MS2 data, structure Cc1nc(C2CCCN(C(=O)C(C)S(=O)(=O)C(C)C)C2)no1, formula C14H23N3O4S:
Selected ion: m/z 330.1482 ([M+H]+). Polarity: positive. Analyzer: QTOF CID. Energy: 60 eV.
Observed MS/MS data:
mz,intensity
68.050,17
80.050,15
82.066,28
83.074,24
95.061,10
96.056,37
97.076,10
107.061,14
108.069,10
109.077,29
124.087,27
126.103,100
137.108,18
138.067,18
139.087,12
168.114,13
Collision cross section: 165.9
